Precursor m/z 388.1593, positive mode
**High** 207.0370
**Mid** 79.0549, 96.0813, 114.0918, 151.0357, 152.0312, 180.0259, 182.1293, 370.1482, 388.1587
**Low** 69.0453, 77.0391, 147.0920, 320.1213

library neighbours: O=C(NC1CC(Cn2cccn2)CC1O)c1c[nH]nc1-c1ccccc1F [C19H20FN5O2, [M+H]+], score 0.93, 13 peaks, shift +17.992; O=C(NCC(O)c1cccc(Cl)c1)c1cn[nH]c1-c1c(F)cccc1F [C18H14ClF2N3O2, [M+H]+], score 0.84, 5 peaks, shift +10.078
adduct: [M+H]+
candidate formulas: C19H19F2N5O2 (+3.5 ppm), C11H23F2N7O4S (+5.2 ppm), C12H25N3O11 (+8.0 ppm); 93 CHNOPSFCl formulas within 10 ppm
formula: C19H19F2N5O2
fragments: 370.1482 C19H18F2N5O+, 207.0370 C10H5F2N2O+, 114.0918 C6H12NO+
smiles: O=C(NC1CC(Cn2cccn2)CC1O)c1c[nH]nc1-c1c(F)cccc1F
instrument: Bruker timsTOF Pro 2
collision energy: 20/40/60 eV combined
ccs: 186.7
